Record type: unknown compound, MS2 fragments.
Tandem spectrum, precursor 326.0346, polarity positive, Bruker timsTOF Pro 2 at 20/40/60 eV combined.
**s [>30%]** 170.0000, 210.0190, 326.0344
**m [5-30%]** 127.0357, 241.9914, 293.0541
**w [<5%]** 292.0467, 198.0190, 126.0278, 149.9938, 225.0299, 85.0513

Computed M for [M+H]+: 326.0346 - 1.0073 = 325.0273
Neutral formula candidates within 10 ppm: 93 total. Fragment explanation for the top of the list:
C9H10F3N5OS2 -1.7 ppm, 100%
C12H9F2N5S2 +1.8 ppm, 100%
C9H8ClN9OS +3.8 ppm, 99%
Result: C12H9F2N5S2 (+1.8 ppm, RDBE 10). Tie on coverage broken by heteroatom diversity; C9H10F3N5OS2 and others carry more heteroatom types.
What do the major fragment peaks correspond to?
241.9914 C10H6F2NS2+, loss of C2H4N4
210.0190 C10H6F2NS+, loss of C2H4N4S
Structure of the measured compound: 5-({[4-(2,6-difluorophenyl)-1,3-thiazol-2-yl]methyl}sulfanyl)-4H-1,2,4-triazol-3-amine, C12H9F2N5S2, c1cc(F)c(-c2csc(CSc3nnc(N)[nH]3)n2)c(F)c1.
